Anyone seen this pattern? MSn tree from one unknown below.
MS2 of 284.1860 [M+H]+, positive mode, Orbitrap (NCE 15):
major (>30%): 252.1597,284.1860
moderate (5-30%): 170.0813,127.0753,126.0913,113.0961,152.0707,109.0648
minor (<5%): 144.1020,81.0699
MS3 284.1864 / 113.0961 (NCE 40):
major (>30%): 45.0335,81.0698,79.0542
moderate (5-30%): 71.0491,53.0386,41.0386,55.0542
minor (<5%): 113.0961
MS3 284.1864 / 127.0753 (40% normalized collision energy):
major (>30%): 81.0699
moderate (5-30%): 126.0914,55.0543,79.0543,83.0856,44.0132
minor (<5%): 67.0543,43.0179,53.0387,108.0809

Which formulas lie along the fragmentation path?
C15H26NO4+, minus C8H13NO3 gives C7H13O+
C15H26NO4+, minus C8H15NO2 gives C7H11O2+
Neutral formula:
C15H25NO4
Structure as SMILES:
COC1(C(=O)NC2CCC(C(=O)O)CC2)CCCCC1
